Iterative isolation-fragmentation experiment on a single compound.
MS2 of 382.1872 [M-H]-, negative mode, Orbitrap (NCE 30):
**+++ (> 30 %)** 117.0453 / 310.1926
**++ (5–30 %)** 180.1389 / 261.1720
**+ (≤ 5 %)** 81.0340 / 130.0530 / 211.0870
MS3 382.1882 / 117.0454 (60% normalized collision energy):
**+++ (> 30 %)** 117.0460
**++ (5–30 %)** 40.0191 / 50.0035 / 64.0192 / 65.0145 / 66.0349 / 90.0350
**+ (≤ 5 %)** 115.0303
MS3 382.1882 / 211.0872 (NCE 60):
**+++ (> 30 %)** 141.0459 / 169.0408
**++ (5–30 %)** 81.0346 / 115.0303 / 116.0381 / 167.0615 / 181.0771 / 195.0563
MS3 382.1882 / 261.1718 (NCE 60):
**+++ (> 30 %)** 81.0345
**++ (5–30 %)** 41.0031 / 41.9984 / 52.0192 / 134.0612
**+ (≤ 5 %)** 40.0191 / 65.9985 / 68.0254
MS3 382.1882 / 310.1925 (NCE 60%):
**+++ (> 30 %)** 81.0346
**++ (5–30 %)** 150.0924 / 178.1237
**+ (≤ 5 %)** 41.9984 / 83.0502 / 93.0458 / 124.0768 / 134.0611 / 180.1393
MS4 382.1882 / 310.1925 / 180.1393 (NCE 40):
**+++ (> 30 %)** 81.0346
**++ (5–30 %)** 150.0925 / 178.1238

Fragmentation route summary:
C20H24N5O3-, minus C13H19N3O3 gives C7H5N2-
C20H24N5O3-, minus C6H3NO2 gives C14H21N4O-
State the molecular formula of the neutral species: C20H25N5O3. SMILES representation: c1(CC(C(=O)N2CCCC(C)C2)C2CC2)cn(-c2cncc(C(=O)O)c2)nn1.
